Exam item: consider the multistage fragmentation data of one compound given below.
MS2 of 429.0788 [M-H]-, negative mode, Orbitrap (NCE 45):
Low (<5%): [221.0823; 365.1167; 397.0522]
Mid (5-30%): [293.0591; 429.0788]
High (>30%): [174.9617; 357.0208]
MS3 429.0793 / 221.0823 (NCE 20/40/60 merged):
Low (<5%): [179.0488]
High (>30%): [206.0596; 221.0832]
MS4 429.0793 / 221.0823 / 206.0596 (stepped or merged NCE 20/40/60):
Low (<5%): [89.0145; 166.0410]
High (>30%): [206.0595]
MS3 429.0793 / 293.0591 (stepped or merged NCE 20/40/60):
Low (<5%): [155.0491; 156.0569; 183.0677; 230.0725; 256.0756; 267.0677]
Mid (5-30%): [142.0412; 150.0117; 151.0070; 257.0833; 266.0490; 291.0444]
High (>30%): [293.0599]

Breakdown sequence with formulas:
C20H18ClN4O3S-, minus C7H9ClO3S gives C13H9N4-, minus CH3 gives C12H6N4-
FORMULA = C20H19ClN4O3S
SMILES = COCCCn1c(N)c(S(=O)(=O)c2ccc(Cl)cc2)c2nc3ccccc3nc21
